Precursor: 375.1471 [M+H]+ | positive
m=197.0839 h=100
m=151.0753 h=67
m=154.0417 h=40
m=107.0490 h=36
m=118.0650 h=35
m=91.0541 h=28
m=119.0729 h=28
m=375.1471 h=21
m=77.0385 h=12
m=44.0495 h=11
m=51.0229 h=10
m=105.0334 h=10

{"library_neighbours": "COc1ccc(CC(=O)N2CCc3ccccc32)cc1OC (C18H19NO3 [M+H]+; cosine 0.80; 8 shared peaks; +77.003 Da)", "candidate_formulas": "C20H23ClN2O3 (+0.3 ppm), C16H24FN2O5P (-2.3 ppm), C12H21F3N4O6 (-4.0 ppm), C13H20ClFN8O2 (+4.4 ppm); 50 CHNOPSFCl formulas within 5 ppm", "formula": "C20H23ClN2O3", "diagnostic_ions": "107.0490 = hydroxybenzyl, 91.0541 = benzyl/tropylium, 77.0385 = phenyl", "rdbe": "10", "groups": "amide, methoxy, aniline nitrogen, benzene ring, piperazine, aryl chloride", "smiles": "COc1ccc(CC(=O)N2CCN(c3ccc(Cl)cc3)CC2)cc1OC", "name": "1-[4-(4-chlorophenyl)piperazin-1-yl]-2-(3,4-dimethoxyphenyl)ethanone", "instrument": "Orbitrap ID-X, MSn scans merged into one pseudo-MS2", "collision_energy": "merged NCE 20/30/40/60"}
